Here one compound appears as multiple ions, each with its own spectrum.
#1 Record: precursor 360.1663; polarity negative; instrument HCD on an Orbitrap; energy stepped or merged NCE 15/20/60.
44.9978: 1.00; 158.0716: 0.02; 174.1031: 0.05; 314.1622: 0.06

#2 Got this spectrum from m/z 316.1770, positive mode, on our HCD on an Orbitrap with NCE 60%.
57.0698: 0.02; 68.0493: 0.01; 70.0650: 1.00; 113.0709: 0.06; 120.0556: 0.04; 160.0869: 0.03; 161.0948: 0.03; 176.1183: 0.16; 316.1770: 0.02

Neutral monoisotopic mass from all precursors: 315.1681 from 360.1663 as [M+HCOO]-; 315.1697 from 316.1770 as [M+H]+.
formula: C16H21N5O2
fragments: from the [M+HCOO]- precursor, 314.1622 C16H20N5O2-; 174.1031 C10H12N3-
smiles: CC(C)(C)c1cn2nc(C(=O)N3CCCC3C(N)=O)ccc2n1
